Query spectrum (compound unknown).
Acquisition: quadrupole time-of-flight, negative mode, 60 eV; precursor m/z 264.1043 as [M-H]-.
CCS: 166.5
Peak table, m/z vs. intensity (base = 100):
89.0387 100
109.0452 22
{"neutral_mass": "265.1114", "precursor_ion": "C14H15FNO3-", "fragments": "109.0452 C7H6F-; 89.0387 C7H5-", "formula": "C14H16FNO3", "rdbe": "7", "groups": "carboxylic acid; amide; benzene ring; pyrrolidine; aryl fluoride", "smiles": "Cc1ccc(C(=O)N2CCC(C)(C(=O)O)C2)cc1F"}
